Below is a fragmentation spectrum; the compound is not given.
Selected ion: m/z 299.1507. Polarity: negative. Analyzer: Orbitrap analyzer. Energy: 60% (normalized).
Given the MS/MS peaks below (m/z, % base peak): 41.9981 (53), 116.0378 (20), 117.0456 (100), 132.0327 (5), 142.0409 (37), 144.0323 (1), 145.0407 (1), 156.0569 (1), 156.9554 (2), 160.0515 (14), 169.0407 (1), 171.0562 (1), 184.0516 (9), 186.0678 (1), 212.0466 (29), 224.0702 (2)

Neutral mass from [M-H]-: 299.1507 + 1.0073 = 300.1580 Da.
13 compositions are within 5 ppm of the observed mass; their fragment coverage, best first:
C16H20N4O2 -2.2 ppm, 98%
C9H17FN10O +3.0 ppm, 71%
C11H21ClN8 +0.7 ppm, 54%
C9H20N10S -4.4 ppm, 54%
C9H17FN10O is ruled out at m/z 212.0466, a fragment that C16H20N4O2 explains as C11H6N3O2-.
Note: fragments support C16H20N4O2 best. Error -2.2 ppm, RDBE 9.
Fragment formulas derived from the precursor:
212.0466 C11H6N3O2-, loss of C5H13N
184.0516 C10H6N3O-, loss of C6H13NO
160.0515 C8H6N3O-, loss of C8H13NO
142.0409 C8H4N3-, loss of C8H15NO2
117.0456 C7H5N2-, loss of C9H14N2O2
116.0378 C7H4N2-, loss of C9H15N2O2
41.9981 CNO-, loss of C15H19N3O; cyanate
The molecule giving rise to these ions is CC(C)CC1C(=O)NCCN1C(=O)c1cc2cnccc2[nH]1 (C16H20N4O2).
